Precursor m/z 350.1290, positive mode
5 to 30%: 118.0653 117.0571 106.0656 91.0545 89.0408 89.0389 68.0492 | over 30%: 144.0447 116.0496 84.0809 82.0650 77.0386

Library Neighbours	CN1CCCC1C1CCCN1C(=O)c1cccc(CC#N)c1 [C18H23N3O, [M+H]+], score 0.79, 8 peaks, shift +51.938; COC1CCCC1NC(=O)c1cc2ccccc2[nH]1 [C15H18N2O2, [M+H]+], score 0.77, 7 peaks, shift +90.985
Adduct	[M+H]+
Candidate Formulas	C15H17ClFN7 (-0.2 ppm), C10H14F3N9O2 (-1.5 ppm), C12H17F6N3O2 (-2.2 ppm), C15H19N5O3S (+2.5 ppm), C12H15N9O4 (-8.5 ppm); 80 CHNOPSFCl formulas within 10 ppm
Formula	C15H19N5O3S
Fragments	84.0809 C5H10N+; 82.0650 C5H8N+; 77.0386 C6H5+; 68.0492 C4H6N+
Smiles	CS(=O)(=O)N1CCC(NC(=O)c2cn(-c3ccccc3)nn2)CC1
Instrument	Bruker timsTOF Pro 2
Collision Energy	60 eV
Ccs	178.2
